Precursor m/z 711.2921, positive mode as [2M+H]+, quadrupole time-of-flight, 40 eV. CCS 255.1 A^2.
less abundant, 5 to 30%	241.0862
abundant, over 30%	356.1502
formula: C20H21NO5
precursor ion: C40H43N2O10+
fragments: 356.1502 C20H22NO5+; 241.0862 C15H13O3+
smiles: N1(C(=O)c2ccc(OCc3ccccc3)c(OC)c2)CCC(C(=O)O)C1
